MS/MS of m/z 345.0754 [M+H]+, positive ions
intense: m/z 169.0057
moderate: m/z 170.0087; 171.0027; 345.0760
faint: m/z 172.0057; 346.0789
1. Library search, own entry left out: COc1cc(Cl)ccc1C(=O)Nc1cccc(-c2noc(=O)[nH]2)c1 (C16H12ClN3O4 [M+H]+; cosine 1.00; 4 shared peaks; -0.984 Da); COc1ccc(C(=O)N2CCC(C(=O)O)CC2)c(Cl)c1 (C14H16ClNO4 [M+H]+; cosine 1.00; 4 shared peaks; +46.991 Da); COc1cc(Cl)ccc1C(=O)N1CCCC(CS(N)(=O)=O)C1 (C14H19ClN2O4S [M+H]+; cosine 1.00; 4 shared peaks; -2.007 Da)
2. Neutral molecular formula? C16H13ClN4O3
3. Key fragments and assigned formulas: 169.0057 C8H6ClO2+
4. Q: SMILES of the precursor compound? COc1ccc(Cl)cc1C(=O)NCc1nc(-c2ccccn2)no1
5. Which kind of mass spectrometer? Bruker timsTOF Pro 2
6. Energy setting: 20 eV
7. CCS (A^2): 186.5
